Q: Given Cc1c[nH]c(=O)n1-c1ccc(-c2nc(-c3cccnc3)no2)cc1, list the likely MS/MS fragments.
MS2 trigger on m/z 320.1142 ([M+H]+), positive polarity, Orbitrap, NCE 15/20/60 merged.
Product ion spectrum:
peak_mz | I | annotation
--- | --- | ---
78.033 | 3 | C5H4N+
79.041 | 4 | C5H5N+
96.055 | 6 | 
105.044 | 7 | 
118.065 | 3 | 
121.039 | 95 | 
130.065 | 5 | 
145.076 | 7 | C9H9N2+
173.071 | 13 | C10H9N2O+
200.082 | 3 | 
201.066 | 11 | 
320.114 | 100 | C17H14N5O2+
